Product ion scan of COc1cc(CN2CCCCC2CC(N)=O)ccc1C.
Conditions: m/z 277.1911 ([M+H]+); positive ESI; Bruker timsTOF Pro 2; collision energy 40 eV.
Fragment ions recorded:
      Mass          I        ion
  135.0811        100    C9H11O+
  120.0575          8     C8H8O+
  105.0704         11      C8H9+
  103.0547          5      C8H7+
   91.0549          3      C7H7+
   84.0812          2    C5H10N+
   79.0544          3      C6H7+
   77.0387          4      C6H5+
